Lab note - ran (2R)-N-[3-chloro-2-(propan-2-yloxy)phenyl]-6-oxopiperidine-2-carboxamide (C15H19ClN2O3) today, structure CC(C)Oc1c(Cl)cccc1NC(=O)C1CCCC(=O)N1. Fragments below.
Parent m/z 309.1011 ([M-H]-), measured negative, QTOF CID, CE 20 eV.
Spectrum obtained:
strong (>30%): 267.0543 [C12H12ClN2O3-] 309.1009 [C15H18ClN2O3-] 167.9865 [C7H3ClNO2-]
medium (5-30%): 142.0066 [C6H5ClNO-] 266.0470 [C12H11ClN2O3-]
weak (<5%): 151.9900 [C7H3ClNO-]
